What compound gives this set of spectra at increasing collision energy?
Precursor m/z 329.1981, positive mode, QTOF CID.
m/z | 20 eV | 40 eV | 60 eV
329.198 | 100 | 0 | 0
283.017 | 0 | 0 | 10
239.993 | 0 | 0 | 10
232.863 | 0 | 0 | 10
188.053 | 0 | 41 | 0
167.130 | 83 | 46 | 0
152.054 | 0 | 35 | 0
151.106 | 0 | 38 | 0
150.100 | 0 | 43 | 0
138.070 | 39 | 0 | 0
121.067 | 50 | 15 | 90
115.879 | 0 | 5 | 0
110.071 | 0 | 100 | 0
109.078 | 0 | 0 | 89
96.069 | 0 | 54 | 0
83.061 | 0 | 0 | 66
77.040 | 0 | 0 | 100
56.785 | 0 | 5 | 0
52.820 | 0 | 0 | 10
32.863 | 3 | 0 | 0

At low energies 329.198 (C18H25N4O2+) dominates the spectrum; 77.040 (C6H5+) does so at high energies.
Q: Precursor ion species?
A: [M+H]+
Q: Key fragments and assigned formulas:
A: 167.130 C8H15N4+; 110.071 C5H8N3+; 96.069 C5H8N2+; 83.061 C4H7N2+; 77.040 C6H5+
Q: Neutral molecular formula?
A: C18H24N4O2
Q: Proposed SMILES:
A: COc1ccc(CCC(=O)N2CCN(c3cnn(C)c3)CC2)cc1
